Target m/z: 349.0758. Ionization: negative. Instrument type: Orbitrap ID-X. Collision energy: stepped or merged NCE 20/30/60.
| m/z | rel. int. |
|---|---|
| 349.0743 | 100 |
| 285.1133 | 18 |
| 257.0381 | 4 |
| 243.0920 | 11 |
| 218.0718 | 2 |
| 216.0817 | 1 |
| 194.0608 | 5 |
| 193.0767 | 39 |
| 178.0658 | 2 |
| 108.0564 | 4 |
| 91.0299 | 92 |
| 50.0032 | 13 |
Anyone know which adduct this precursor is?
[M-H]-
Precursor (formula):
C18H13N4O2S-
Base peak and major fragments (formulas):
257.0381 C13H9N2O2S-, 108.0564 C5H6N3-, 91.0299 C5H3N2-
The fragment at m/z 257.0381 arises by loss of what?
C5H4N2
What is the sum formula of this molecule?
C18H14N4O2S
Sum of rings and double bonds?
14
Class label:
Biphenyls and derivatives
Q: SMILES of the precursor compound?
N#Cc1ccc(-c2ccc(S(=O)(=O)Nc3cccc(N)n3)cc2)cc1
